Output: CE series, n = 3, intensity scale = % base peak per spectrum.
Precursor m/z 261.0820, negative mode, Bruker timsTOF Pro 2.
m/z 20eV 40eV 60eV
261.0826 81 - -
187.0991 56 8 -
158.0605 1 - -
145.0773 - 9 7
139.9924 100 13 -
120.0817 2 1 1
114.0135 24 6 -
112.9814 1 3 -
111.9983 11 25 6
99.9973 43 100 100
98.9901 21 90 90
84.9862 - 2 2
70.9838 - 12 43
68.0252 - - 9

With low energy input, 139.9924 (C4H2N3OS-) is the prominent product ion; with high energy input, 99.9973 (C2H2N3S-) is.
What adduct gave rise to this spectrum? [M-H]-. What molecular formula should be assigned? C12H14N4OS. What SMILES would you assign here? Cc1ccc(C)c(NC(=O)CSc2nnc[nH]2)c1.
